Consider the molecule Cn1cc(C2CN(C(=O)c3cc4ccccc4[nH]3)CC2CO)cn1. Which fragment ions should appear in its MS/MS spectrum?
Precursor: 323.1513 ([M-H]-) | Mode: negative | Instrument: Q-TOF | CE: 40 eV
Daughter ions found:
m/z (Th),abundance,assignment
116.051,89,C8H6N-
141.045,11,C9H5N2-
144.045,7,C9H6NO-
159.056,100,C9H7N2O-
Ion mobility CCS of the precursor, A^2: 182.4
